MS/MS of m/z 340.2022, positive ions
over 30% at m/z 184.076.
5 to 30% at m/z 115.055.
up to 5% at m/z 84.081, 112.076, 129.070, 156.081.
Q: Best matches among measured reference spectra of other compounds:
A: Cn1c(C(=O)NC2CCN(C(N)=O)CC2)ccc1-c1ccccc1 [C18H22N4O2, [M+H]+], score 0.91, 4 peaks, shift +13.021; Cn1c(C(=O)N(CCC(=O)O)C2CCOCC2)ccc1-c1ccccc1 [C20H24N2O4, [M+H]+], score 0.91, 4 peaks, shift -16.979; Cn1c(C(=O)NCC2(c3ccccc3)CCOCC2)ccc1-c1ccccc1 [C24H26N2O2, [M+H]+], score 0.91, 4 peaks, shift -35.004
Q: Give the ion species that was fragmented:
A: [M+H]+
Q: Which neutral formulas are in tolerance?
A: C20H25N3O2 (+0.7 ppm), C10H23F2N9O2 (+1.9 ppm), C14H31Cl2N5 (-2.1 ppm), C18H24F3N3 (+7.9 ppm), C12H26FN5O5 (+9.2 ppm); 29 CHNOPSFCl formulas within 10 ppm
Q: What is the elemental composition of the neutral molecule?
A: C20H25N3O2
Q: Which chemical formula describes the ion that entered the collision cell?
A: C20H26N3O2+
Q: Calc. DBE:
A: 10
Q: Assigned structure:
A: CCNC(=O)C1CCCN(C(=O)c2ccc(-c3ccccc3)n2C)C1
Q: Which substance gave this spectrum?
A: N-ethyl-1-(1-methyl-5-phenyl-1H-pyrrole-2-carbonyl)piperidine-3-carboxamide
Q: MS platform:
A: Bruker timsTOF Pro 2
Q: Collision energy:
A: 40 eV
Q: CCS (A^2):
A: 187.1
